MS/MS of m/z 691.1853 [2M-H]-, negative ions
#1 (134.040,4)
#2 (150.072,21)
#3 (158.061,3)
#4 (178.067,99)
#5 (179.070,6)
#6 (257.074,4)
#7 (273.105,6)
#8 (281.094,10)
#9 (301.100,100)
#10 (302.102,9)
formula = C17H15FN2O5
fragments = 178.067 C10H9FNO-; 150.072 C9H9FN-; 134.040 C8H5FN-
smiles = O=C(O)c1ccc(CNC(=O)c2cc(N3CCCC3=O)ccc2F)o1
name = 5-({[2-fluoro-5-(2-oxopyrrolidin-1-yl)phenyl]formamido}methyl)furan-2-carboxylic acid
instrument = Bruker timsTOF Pro 2
collision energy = 60 eV
ccs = 244.0
